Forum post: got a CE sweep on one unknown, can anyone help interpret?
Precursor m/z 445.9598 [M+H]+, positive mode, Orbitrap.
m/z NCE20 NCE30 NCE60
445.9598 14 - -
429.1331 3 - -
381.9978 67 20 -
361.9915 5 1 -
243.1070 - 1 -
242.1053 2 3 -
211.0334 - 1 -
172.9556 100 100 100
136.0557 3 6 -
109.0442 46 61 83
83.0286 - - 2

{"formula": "C16H10Cl2FN3O3S2", "smiles": "O=C(Nc1nnc(S(=O)(=O)Cc2ccccc2F)s1)c1ccc(Cl)cc1Cl", "name": "2,4-dichloro-N-{5-[(2-fluorobenzyl)sulfonyl]-1,3,4-thiadiazol-2-yl}benzamide"}
